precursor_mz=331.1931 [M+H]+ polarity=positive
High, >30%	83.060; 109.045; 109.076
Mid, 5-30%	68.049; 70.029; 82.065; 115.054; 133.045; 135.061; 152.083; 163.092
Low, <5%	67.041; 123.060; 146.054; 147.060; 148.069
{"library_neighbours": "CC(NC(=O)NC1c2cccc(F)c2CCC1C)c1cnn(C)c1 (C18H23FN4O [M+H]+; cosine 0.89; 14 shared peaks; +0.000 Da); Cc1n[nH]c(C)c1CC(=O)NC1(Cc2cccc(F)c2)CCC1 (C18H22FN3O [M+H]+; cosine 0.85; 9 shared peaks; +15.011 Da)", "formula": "C18H23FN4O", "fragments": "109.076 C6H9N2+, 109.045 C7H6F+, 83.060 C4H7N2+", "diagnostic_ions": "109.045 = fluorobenzyl", "smiles": "n1cc(C(C)NC(=O)N2CCC(Cc3ccc(F)cc3)C2)cn1C", "instrument": "Bruker timsTOF Pro 2", "collision_energy": "60 eV", "ccs": "177.2"}
